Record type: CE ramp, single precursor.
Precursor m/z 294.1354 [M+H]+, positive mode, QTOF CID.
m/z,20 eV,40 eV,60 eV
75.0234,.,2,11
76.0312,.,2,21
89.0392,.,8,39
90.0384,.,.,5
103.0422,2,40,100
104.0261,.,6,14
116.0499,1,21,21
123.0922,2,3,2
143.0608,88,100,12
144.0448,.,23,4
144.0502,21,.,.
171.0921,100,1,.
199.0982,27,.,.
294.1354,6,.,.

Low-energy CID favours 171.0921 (C11H11N2+), whereas high-energy CID favours 103.0422 (C7H5N+).
Which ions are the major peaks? 199.0982 C11H11N4+; 171.0921 C11H11N2+; 144.0448 C9H6NO+; 116.0499 C8H6N+; 103.0422 C7H5N+; 89.0392 C7H5+; 76.0312 C6H4+; 75.0234 C6H3+. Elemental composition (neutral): C16H15N5O. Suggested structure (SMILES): CCN(C(=O)c1ccc(-n2ccnn2)cc1)c1ccncc1.
